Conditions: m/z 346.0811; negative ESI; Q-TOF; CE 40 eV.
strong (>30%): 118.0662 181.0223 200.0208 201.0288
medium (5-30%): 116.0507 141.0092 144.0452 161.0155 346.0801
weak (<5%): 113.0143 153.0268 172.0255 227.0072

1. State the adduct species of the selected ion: [M-H]-
2. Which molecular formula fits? C17H12F3N3O2
3. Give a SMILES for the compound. n1cccc(C2CC2C(=O)Nc2cccc3oc(C(F)(F)F)nc23)c1
